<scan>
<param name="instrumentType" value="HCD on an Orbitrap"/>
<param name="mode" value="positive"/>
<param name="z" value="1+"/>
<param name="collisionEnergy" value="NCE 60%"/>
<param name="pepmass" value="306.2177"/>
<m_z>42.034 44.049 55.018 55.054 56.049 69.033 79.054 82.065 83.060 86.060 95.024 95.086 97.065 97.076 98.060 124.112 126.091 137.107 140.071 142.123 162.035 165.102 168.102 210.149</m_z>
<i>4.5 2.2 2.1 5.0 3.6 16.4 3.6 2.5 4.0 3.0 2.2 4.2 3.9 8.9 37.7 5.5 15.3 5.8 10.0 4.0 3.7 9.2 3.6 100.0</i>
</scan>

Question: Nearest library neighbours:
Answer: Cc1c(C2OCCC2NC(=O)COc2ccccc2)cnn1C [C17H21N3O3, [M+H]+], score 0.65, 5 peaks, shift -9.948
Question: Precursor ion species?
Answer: [M+H]+
Question: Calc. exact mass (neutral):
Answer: 305.2103
Question: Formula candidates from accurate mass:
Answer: C17H27N3O2 (+0.3 ppm), C10H27N9S (-1.9 ppm), C12H28ClN7 (+3.1 ppm), C14H28FN3O3 (-3.4 ppm)
Question: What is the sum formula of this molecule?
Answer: C17H27N3O2
Question: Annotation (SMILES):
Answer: Cc1cc(C)n(CCCC(=O)N2CCC3(CCCO3)CC2)n1
